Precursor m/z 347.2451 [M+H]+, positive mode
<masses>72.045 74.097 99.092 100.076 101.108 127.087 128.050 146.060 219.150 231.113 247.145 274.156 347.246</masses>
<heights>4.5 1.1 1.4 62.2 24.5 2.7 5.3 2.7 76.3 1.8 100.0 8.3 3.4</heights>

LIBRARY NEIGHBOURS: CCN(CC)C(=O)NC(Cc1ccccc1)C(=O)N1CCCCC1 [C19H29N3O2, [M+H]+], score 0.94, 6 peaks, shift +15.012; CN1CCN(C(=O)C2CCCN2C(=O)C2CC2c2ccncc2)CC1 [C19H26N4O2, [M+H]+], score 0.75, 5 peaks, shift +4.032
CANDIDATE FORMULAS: C19H30N4O2 (+2.7 ppm), C16H34N4O2S (-7.0 ppm), C12H27FN10O (+7.2 ppm), C24H30N2 (-8.9 ppm); 16 CHNOPSFCl formulas within 10 ppm
FORMULA: C19H30N4O2
PRECURSOR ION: C19H31N4O2+
RDBE: 7
SMILES: CC(C)N(C)C(=O)NC(Cc1ccccc1)C(=O)N1CCN(C)CC1
NAME: 3-methyl-1-[1-(4-methylpiperazin-1-yl)-1-oxo-3-phenylpropan-2-yl]-3-(propan-2-yl)urea
INSTRUMENT: Bruker timsTOF Pro 2
COLLISION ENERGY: stepped 20/40/60 eV
CCS: 183.8
